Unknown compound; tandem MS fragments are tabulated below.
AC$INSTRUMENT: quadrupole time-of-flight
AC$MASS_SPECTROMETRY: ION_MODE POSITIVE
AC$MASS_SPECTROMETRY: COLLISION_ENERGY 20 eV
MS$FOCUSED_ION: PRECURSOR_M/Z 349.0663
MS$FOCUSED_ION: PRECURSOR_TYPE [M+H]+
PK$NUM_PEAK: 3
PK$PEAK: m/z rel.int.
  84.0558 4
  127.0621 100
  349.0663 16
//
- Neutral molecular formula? C15H17BrN4O
- What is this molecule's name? N-[1-(4-bromophenyl)cyclopentyl]-1-methyl-1H-1,2,3-triazole-5-carboxamide
- Proposed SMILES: Cn1nncc1C(=O)NC1(c2ccc(Br)cc2)CCCC1
